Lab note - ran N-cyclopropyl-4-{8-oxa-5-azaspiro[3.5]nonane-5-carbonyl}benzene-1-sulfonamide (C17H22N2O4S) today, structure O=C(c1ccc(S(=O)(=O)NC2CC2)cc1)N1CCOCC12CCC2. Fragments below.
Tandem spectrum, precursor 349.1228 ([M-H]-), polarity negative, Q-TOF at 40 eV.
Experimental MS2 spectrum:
[98.0612,4] (C5H8NO-); [121.0298,4] (C7H5O2-); [132.0792,3]; [174.0930,17] (C11H12NO-); [202.0873,10] (C12H12NO2-);
[216.0899,4]; [218.0820,14]; [229.0986,12]; [230.1185,100] (C14H16NO2-); [246.1132,93];
[257.1297,83]; [285.1607,35]; [294.0805,32] (C14H16NO4S-); [321.0906,13] (C15H17N2O4S-); [349.1227,14] (C17H21N2O4S-)
CCS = 189.4
